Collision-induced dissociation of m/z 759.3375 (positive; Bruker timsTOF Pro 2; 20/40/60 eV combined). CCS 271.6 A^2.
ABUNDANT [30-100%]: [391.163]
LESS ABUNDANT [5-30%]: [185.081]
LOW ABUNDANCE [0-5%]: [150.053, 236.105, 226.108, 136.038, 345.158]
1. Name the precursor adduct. [2M+Na]+
2. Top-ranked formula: C21H24N2O4
3. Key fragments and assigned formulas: 391.163 C21H24N2NaO4+, 150.053 C6H9NNaO2+
4. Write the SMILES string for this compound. O=C(CN1CCCC1C(=O)O)NCc1ccccc1COc1ccccc1
